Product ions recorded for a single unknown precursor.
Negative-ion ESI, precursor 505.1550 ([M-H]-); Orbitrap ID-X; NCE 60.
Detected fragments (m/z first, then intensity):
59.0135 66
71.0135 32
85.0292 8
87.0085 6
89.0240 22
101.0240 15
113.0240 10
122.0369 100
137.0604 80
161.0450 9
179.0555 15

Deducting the [M-H]- adduct from the precursor gives 505.1550 + 1.0073 = 506.1623 Da.
Considering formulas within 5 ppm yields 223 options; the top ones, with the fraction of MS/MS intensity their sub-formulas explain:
C18H22N10O8 +0.1 ppm, 100%
C22H31FO10S +0.2 ppm, 100%
C20H25F3N4O8 -0.3 ppm, 100%
C26H32ClO6P -0.4 ppm, 100%
C21H30O14 -2.5 ppm, 100%
Parsimony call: C21H30O14 (-2.5 ppm, RDBE 7) beats C18H22N10O8, which covers the fragments equally but needs more heteroatom kinds.
Here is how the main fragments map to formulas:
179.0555 C6H11O6-, loss of C15H18O8
161.0450 C6H9O5-, loss of C15H20O9
137.0604 C8H9O2-, loss of C13H20O12
122.0369 C7H6O2-, loss of C14H23O12
113.0240 C5H5O3-, loss of C16H24O11; hexuronic-acid or hexose ring fragment
101.0240 C4H5O3-, loss of C17H24O11
89.0240 C3H5O3-, loss of C18H24O11
71.0135 C3H3O2-, loss of C18H26O12
59.0135 C2H3O2-, loss of C19H26O12; acetate or sugar cross-ring ion
Bond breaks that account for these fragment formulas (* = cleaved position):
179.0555 *OC1C(O)C(O)C(O)C(O)C1O
161.0450 *C1C(O)C(O)C(O)C(O)C1O
137.0604 *c1c(C)cc(O)cc1OC
Chemotaxonomic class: Carbohydrates and carbohydrate conjugates
All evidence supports C21H30O14 with the connectivity COc1cc(O)cc(C)c1C(=O)OC1C(CO)OC(OC2C(O)C(O)C(O)C(O)C2O)C(O)C1O.
